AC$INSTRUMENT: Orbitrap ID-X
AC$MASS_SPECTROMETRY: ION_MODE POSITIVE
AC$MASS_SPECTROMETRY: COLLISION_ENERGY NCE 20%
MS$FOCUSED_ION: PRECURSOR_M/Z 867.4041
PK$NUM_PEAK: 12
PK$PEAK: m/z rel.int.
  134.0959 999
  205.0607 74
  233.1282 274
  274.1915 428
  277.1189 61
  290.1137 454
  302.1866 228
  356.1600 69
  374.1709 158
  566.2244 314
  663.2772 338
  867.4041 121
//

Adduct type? [M+H]+
What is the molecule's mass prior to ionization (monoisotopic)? 866.3963
What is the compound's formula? C45H54N8O10
Q: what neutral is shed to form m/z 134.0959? C36H43N7O10
To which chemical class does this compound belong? Organic acids and derivatives > Peptidomimetics > Depsipeptides
Please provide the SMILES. CCC1NC(=O)C(NC(=O)c2ncccc2O)C(C)OC(=O)C(c2ccccc2)NC(=O)C2CC(=O)CCN2C(=O)C(Cc2ccc(N(C)C)cc2)N(C)C(=O)C2CCCN2C1=O
Give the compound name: Pristinamycin IA
